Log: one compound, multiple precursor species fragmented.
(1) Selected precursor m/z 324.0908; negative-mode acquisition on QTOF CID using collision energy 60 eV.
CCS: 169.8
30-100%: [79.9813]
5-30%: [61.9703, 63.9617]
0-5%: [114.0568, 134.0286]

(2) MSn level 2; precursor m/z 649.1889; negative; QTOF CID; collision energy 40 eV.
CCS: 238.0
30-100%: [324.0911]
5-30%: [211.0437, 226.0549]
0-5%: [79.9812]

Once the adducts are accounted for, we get 325.0981 from 324.0908 as [M-H]-, 325.0981 from 649.1889 as [2M-H]-.
Which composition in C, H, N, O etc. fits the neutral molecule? C15H19NO5S. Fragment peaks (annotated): from the [M-H]- precursor, 114.0568 C5H8NO2-; 79.9813 H2NO2S-; 63.9617 O2S-; 61.9703 NOS-. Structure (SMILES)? O=C(O)C1CC(NS(=O)(=O)CCc2ccc3c(c2)CCO3)C1.
